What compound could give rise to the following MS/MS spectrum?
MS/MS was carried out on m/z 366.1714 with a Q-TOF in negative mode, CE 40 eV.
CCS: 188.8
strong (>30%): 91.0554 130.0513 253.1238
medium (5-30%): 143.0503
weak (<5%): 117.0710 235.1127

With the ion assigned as [M-H]-, the free molecule has mass 366.1714 + 1.0073 = 367.1787.
Within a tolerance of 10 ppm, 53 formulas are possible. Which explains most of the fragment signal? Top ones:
C22H25NO4 +0.9 ppm, 100%
C16H26N5O3P +3.7 ppm, 100%
C15H22FN7O3 +5.1 ppm, 100%
Fragment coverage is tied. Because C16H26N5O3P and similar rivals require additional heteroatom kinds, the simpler C22H25NO4 is chosen (+0.9 ppm; RDBE 11).
Which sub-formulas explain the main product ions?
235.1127 C17H15O-, loss of C5H9NO3
143.0503 C10H7O-, loss of C12H17NO3
130.0513 C5H8NO3-, loss of C17H16O
117.0710 C9H9-, loss of C13H15NO4
91.0554 C7H7-, loss of C15H17NO4
Candidate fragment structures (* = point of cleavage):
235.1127 *C(=O)CC(Cc1ccccc1)Cc1ccccc1
130.0513 *N1CCOCC1C(=O)O
Annotated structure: 4-(3-benzyl-4-phenylbutanoyl)morpholine-3-carboxylic acid (C22H25NO4), O=C(O)C1COCCN1C(=O)CC(Cc1ccccc1)Cc1ccccc1
